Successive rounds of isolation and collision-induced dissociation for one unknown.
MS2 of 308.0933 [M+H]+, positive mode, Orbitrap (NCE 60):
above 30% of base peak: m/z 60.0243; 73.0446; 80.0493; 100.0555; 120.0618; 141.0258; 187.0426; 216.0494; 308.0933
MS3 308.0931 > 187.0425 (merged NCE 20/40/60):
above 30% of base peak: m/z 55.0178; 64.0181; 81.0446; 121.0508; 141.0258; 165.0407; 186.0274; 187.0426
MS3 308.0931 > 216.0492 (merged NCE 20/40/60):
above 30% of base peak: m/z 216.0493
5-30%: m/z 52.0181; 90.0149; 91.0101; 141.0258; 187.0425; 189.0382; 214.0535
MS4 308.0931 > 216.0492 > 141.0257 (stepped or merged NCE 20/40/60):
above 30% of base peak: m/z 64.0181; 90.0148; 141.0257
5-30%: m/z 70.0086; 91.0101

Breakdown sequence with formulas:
C11H11F5N5+ -(C4H6F2)-> C7H5F3N5+
formula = C11H10F5N5
smiles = FC1(F)CCN(c2ccc3nnc(C(F)(F)F)n3n2)CC1
